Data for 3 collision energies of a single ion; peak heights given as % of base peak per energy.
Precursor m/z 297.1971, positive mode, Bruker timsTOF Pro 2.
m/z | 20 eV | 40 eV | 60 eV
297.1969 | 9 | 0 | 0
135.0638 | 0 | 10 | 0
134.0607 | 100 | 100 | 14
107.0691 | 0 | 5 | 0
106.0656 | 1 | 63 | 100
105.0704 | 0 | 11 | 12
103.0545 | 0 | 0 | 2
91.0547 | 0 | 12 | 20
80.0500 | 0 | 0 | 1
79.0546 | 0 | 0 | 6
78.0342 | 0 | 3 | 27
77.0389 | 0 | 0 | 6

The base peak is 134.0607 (C8H8NO+) when the collision energy is low and 106.0656 (C7H8N+) when it is high.
{"adduct": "[M+H]+", "formula": "C19H24N2O", "smiles": "CC(NC(=O)CCc1ccccn1)C(C)(C)c1ccccc1"}
